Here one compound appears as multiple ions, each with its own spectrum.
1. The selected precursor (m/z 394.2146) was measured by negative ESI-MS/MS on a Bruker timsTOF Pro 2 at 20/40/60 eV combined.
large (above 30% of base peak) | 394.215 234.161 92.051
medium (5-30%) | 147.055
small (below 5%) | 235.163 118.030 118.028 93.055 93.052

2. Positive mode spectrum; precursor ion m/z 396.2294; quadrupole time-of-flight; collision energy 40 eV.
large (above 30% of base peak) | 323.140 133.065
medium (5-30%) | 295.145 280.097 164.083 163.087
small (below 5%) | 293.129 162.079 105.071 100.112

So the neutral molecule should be 395.2219 from 394.2146 as [M-H]-, 395.2221 from 396.2294 as [M+H]+.
Predicted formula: C23H29N3O3. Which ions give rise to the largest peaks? from the [M+H]+ precursor, 323.140 C19H19N2O3+, 295.145 C18H19N2O2+, 280.097 C17H14NO3+, 163.087 C9H11N2O+, 133.065 C9H9O+. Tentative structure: CCN(CC)CCNC(=O)c1ccc(NC(=O)C2OCCc3ccccc32)cc1.
